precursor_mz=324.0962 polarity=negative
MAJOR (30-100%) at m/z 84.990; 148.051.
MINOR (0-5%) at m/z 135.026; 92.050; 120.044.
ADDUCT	[M-H]-
FORMULA	C15H14F3N3O2
FRAGMENTS	148.051 C7H6N3O-; 84.990 CF3O-
SMILES	O=C(Cc1cccc(OC(F)(F)F)c1)Nc1cc(C2CC2)n[nH]1
INSTRUMENT	Bruker timsTOF Pro 2
COLLISION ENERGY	60 eV
CCS	198.8
